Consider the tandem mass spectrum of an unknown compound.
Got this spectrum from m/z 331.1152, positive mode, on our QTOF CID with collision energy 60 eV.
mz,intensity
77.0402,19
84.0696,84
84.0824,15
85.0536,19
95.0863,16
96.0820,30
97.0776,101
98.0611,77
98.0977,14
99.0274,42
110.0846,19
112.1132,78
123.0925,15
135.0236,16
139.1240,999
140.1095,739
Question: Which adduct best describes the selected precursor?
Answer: [M+H]+
Question: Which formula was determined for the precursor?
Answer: C14H23N2O3S2+
Question: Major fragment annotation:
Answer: 140.1095 C8H14NO+; 139.1240 C8H15N2+; 112.1132 C7H14N+; 97.0776 C5H9N2+; 84.0696 C4H8N2+
Question: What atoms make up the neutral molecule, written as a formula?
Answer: C14H22N2O3S2
Question: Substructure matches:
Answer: lactam; sulfonamide; thiophene
Question: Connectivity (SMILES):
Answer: CCc1ccc(S(=O)(=O)NCCN2CCCCCC2=O)s1
